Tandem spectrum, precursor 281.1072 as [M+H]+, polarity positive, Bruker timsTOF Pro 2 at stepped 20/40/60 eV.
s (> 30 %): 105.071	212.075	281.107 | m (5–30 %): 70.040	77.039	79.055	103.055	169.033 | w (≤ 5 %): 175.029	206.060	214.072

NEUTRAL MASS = 280.0994
PRECURSOR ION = C12H17N4O2S+
FRAGMENTS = 212.075 C10H14NO2S+; 169.033 C8H9O2S+; 105.071 C8H9+; 103.055 C8H7+; 77.039 C6H5+
DIAGNOSTIC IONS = 77.039 = phenyl
FORMULA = C12H16N4O2S
RDBE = 7
GROUPS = sulfonamide, benzene ring
SMILES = Cc1ccc(S(=O)(=O)NCCn2cncn2)c(C)c1
